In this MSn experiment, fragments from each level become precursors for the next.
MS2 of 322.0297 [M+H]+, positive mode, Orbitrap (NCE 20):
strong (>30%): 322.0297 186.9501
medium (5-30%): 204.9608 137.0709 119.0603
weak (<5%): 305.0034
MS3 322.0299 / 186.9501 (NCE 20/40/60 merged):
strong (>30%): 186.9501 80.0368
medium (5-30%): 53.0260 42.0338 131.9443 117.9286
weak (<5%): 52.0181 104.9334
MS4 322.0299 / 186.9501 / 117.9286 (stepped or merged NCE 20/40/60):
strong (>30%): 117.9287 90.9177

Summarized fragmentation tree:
C12H13BrN5O+, minus C7H9N3 gives C5H4BrN2O+
Formula: C12H12BrN5O
Smiles: CC(=NNC(=O)c1nn(C)cc1Br)c1ccncc1
Name: 4-bromo-1-methyl-N'-[1-(4-pyridinyl)ethylidene]-1H-pyrazole-3-carbohydrazide
